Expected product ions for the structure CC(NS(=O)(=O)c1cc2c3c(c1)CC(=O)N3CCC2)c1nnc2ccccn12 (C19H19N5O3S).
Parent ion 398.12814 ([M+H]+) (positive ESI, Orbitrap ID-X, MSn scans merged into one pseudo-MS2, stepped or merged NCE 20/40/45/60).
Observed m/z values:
s, above 30% of base peak: 120.05555 [C6H6N3+] 146.07112 [C8H8N3+] 398.12753 [C19H20N5O3S+]
m, 5-30%: 66.03376 [C4H4N+] 93.04465 96.04433 172.07574 [C11H10NO+] 188.07063 236.03789 [C11H10NO3S+]
w, below 5%: 56.04944 [C3H6N+] 78.03376 105.06980 115.05414 [C9H7+] 117.05722 [C8H7N+] 132.08070 [C9H10N+] 144.08071 [C10H10N+]
